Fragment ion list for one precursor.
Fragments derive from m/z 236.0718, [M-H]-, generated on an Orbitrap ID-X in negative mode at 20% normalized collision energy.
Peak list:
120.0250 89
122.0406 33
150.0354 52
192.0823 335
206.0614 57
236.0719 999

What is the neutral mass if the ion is [M-H]-? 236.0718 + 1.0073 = 237.0791 Da.
At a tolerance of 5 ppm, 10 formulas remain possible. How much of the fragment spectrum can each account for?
C6H13FN5O2P -0.1 ppm, 22%
C7H15N3O4S +3.2 ppm, 9%
C10H14F3NS -3.5 ppm, 6%
C12H12FNO3 -4.4 ppm, 100%
The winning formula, C12H12FNO3, shows a -4.4 ppm deviation and RDBE 7.
The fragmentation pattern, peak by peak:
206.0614 C11H9FNO2-, loss of formaldehyde (CH2O)
192.0823 C11H11FNO-, loss of carbon dioxide (CO2)
122.0406 C7H5FN-, loss of C5H6O3
120.0250 C7H3FN-, loss of C5H8O3
Annotation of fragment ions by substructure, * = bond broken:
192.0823 *C1CC(=O)N(Cc2ccccc2F)C1
122.0406 *N(*)Cc1ccccc1F
120.0250 *N(*)Cc1ccccc1F
Note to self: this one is C(=O)(O)C1CC(=O)N(Cc2ccccc2F)C1, C12H12FNO3.
